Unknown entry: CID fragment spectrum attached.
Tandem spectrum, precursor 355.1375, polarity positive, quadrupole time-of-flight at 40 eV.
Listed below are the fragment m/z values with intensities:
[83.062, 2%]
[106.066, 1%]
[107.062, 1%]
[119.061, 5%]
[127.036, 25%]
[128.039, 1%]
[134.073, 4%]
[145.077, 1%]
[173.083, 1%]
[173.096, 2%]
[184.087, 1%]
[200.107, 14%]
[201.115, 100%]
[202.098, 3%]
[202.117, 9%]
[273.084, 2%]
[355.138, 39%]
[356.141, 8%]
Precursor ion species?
[M+H]+
Formula:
C19H16F2N4O
Translate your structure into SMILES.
O=C(Cc1ccc(F)cc1F)Nc1cccc(-c2nc(C3CC3)n[nH]2)c1
